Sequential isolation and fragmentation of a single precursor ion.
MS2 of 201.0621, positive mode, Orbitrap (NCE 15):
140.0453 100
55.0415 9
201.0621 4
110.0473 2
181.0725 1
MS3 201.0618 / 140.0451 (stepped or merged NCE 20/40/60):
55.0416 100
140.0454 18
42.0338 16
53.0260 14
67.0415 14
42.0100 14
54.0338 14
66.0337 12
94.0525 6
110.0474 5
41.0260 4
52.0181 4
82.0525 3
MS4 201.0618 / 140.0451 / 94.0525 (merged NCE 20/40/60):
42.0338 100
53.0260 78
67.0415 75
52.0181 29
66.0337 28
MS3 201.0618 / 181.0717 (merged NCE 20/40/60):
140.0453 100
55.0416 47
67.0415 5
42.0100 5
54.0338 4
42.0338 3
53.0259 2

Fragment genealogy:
C6H9N4O4+, minus CH3NO2 gives C5H6N3O2+, minus NO2 gives C5H6N2+
1. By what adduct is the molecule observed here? [M+H]+
2. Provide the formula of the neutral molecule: C6H8N4O4
3. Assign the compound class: Imidazoles
4. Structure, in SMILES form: Cn1c([N+](=O)[O-])cnc1COC(N)=O
5. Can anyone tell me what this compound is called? ronidazole
